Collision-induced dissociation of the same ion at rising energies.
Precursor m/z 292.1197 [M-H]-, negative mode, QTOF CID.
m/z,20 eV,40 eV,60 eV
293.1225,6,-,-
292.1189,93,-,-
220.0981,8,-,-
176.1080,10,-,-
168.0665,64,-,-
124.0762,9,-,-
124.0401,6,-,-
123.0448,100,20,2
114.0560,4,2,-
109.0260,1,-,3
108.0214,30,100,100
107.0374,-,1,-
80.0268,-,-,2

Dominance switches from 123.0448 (C7H7O2-) to 108.0214 (C6H4O2-) across the collision energy range.
fragments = 176.1080 C11H14NO-; 168.0665 C8H10NO3-; 123.0448 C7H7O2-; 108.0214 C6H4O2-
formula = C15H19NO5
smiles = COc1ccccc1OC(C)C(=O)NC(C(=O)O)C1CC1
name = 2-cyclopropyl-2-[2-(2-methoxyphenoxy)propanamido]acetic acid
